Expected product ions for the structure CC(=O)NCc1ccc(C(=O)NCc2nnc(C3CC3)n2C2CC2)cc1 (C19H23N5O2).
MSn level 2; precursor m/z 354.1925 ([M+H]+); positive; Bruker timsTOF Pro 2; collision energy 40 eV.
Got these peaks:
{176.072   100; 134.062   17; 162.104   9; 106.066   9; 148.077   4; 89.040   3; 122.072   2}
Collision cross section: 197.4
